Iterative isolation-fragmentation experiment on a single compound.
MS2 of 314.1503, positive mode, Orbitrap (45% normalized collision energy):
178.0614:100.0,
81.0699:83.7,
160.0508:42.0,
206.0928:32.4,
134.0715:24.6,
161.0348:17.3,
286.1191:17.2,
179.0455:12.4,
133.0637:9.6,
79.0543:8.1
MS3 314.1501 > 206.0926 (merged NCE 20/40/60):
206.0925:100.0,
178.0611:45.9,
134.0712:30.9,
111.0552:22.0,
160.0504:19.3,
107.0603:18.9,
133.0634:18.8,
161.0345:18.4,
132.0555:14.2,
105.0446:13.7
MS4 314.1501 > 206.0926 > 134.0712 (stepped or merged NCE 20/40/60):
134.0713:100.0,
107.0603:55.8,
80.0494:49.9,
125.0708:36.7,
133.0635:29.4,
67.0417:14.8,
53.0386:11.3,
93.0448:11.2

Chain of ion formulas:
C17H20N3O3+ -(C7H8O)-> C10H12N3O2+ -(C3H4O2)-> C7H8N3+
Question: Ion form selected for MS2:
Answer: [M+H]+
Question: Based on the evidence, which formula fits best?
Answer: C17H19N3O3
Question: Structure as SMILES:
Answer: CCOC(=O)c1cnn2ccc(NC(=O)C3CC=CCC3)cc12
